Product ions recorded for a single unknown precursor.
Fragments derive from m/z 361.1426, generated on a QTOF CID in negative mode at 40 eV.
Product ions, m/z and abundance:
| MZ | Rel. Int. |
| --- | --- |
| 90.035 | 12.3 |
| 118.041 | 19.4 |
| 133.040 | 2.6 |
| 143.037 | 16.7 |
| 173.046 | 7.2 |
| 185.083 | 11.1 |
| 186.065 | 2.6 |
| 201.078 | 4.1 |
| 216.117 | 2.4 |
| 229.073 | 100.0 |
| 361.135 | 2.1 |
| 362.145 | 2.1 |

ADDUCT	[M-H]-
FORMULA	C19H18N6O2
NAME	4-[(1H-1,2,3-benzotriazol-5-yl)formamido]-N-[4-(cyanomethyl)phenyl]butanamide
SMILES	N#CCc1ccc(NC(=O)CCCNC(=O)c2ccc3[nH]nnc3c2)cc1
